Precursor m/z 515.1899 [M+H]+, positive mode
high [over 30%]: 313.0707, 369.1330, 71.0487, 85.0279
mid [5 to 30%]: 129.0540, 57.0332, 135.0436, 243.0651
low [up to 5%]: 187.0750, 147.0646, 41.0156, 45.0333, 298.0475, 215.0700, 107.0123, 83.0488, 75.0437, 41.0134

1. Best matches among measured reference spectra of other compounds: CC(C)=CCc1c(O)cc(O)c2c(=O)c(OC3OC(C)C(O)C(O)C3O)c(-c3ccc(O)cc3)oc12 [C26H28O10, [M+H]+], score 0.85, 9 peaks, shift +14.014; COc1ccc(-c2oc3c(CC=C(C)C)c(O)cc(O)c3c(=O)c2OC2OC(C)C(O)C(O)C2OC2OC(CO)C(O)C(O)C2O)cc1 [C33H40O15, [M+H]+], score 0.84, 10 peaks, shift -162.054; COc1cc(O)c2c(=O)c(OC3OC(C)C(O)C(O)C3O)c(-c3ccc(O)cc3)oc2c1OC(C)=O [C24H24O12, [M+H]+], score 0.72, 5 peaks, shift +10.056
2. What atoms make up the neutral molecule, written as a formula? C27H30O10
3. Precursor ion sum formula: C27H31O10+
4. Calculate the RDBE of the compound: 13
5. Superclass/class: Flavonoids / Flavonoid glycosides
6. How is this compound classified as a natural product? Shikimates and Phenylpropanoids > Flavonoids
7. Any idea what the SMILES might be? COc1ccc(-c2oc3c(CC=C(C)C)c(O)cc(O)c3c(=O)c2OC2OC(C)C(O)C(O)C2O)cc1
8. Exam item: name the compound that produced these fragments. Baohuoside I
9. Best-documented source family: Berberidaceae
10. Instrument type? Orbitrap ID-X
11. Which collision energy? stepped or merged NCE 15/20/60
